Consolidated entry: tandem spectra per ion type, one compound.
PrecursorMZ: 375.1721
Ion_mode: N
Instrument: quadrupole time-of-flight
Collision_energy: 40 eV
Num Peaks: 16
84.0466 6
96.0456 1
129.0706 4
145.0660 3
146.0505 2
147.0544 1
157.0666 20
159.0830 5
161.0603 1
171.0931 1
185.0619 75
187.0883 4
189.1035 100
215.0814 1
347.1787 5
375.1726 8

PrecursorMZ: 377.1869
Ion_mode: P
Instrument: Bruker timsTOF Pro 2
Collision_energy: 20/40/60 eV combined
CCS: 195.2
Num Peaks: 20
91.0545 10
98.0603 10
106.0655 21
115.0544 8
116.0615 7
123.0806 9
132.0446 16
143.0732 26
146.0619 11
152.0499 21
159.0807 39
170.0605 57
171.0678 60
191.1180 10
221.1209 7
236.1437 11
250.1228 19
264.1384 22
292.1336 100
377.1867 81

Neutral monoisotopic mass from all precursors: 376.1794 from 375.1721 as [M-H]-; 376.1796 from 377.1869 as [M+H]+.
- MolecularFormula: C23H24N2O3
- Major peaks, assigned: from the [M+H]+ precursor, 292.1336 C19H18NO2+; 171.0678 C11H9NO+; 170.0605 C11H8NO+; 159.0807 C11H11O+; 143.0732 C10H9N+
- Deduced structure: Cc1ccc2c(CC(=O)Nc3cccc(CN4CCCC4=O)c3)coc2c1C
